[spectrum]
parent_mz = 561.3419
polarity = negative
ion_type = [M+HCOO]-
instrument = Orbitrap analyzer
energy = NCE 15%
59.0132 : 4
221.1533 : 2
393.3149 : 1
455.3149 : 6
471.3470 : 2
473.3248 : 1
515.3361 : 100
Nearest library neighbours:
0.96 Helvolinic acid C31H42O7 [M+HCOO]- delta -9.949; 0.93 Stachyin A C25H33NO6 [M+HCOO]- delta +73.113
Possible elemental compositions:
C21H50Cl2N8O2 (+0.6 ppm), C35H48OS (+2.1 ppm), C19H49ClN10O2S (-2.4 ppm), C31H48O6 (-2.7 ppm), C27H45ClN8 (-3.6 ppm); 53 CHNOPSFCl formulas within 5 ppm
What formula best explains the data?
C31H48O6
Main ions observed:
515.3361 C31H47O6-, 455.3149 C29H43O4-, 59.0132 C2H3O2-
Which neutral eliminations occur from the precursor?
CH2O2 (formic acid from the adduct) to 515.3361
Substructure-indicative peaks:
59.0132 = acetate or sugar cross-ring ion
What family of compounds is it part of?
Lipids and lipid-like molecules > Steroids and steroid derivatives > Steroid esters
NP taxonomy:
Terpenoids / Triterpenoids
Predicted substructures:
carboxylic acid, ester, alcohol, steroid-type tetracycle, prenyl
What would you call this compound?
fusidic acid
Translate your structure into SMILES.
CC(=O)OC1CC2(C)C(CC(O)C3C4(C)CCC(O)C(C)C4CCC32C)C1=C(CCC=C(C)C)C(=O)O
Anyone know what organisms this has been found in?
Escherichia coli
